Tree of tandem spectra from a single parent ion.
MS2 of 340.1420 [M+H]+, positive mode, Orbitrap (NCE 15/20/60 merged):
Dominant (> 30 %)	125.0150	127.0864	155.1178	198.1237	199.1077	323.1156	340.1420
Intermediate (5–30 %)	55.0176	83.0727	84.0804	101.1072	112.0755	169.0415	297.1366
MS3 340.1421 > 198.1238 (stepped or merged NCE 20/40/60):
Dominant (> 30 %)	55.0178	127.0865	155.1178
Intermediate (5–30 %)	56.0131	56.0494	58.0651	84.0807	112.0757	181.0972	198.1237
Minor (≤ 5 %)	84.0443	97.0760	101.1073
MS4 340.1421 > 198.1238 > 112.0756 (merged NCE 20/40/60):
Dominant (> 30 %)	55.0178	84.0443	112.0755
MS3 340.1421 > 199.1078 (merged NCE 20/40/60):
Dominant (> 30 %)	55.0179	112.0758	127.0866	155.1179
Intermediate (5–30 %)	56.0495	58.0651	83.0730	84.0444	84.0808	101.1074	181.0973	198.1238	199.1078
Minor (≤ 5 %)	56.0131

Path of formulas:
C16H23ClN3O3+ -(C7H7ClO)-> C9H16N3O2+ -(C3H6N2O)-> C6H10NO+
C16H23ClN3O3+ -(C7H8ClN)-> C9H15N2O3+
formula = C16H22ClN3O3
smiles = N1(C(=O)C(C)Oc2ccc(Cl)cc2C)CCCN(C(N)=O)CC1
